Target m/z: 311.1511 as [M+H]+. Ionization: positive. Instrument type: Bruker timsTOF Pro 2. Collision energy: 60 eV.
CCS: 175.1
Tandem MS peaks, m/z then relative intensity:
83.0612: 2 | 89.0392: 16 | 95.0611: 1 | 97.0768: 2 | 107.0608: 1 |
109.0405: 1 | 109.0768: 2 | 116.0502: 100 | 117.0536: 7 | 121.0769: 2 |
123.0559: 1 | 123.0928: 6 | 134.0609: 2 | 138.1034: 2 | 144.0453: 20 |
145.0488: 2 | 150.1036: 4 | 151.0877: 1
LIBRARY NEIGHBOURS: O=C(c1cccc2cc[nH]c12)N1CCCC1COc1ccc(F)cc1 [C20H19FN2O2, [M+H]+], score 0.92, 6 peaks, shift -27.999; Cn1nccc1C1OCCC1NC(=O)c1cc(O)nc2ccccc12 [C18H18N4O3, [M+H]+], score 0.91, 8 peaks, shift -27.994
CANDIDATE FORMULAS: C11H24Cl2N6 (-0.4 ppm), C17H18N4O2 (+2.7 ppm), C13H26O6S (-3.8 ppm), C14H28ClO3P (-8.5 ppm); 32 CHNOPSFCl formulas within 10 ppm
FORMULA: C17H18N4O2
FRAGMENTS: 144.0453 C9H6NO+; 123.0928 C7H11N2+; 116.0502 C8H6N+
SMILES: Cn1ccnc1C1OCCC1NC(=O)c1cccc2cc[nH]c12
NAME: N-[(2S,3S)-2-(1-methyl-1H-imidazol-2-yl)oxolan-3-yl]-1H-indole-7-carboxamide
